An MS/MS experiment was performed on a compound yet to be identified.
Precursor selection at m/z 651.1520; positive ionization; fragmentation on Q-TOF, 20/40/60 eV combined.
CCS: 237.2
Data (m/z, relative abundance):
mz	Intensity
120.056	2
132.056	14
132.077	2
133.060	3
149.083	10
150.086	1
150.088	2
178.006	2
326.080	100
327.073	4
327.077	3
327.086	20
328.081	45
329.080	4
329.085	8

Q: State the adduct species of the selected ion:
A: [2M+H]+
Q: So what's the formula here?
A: C16H12ClN5O
Q: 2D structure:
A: c1cccc2c(Cl)c(C(=O)NCc3nnc4ccccn34)[nH]c12
Q: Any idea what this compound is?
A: 3-chloro-N-({[1,2,4]triazolo[4,3-a]pyridin-3-yl}methyl)-1H-indole-2-carboxamide
